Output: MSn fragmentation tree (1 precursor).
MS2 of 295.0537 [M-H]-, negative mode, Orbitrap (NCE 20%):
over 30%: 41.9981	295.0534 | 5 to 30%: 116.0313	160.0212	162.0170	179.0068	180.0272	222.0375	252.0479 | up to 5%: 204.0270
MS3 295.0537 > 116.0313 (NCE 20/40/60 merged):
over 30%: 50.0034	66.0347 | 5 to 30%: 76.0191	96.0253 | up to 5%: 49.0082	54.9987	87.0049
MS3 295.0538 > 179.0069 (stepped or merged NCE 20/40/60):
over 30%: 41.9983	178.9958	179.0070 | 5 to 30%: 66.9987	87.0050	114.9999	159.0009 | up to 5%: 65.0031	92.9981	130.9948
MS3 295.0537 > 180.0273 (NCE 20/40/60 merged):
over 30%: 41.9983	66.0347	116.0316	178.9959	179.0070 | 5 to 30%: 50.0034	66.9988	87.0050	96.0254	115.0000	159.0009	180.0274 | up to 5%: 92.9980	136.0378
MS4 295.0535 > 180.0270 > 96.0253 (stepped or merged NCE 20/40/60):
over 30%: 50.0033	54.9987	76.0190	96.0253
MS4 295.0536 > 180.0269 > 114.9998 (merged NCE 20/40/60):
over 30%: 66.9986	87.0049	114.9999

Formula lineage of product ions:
C10H10F3N2O5- -(C5H8O3)-> C5H2F3N2O2-
formula: C10H11F3N2O5
class: Pyrimidine nucleosides / Pyrimidine 2-deoxyribonucleosides
name: Trifluridine
smiles: O=c1[nH]c(=O)n(C2CC(O)C(CO)O2)cc1C(F)(F)F
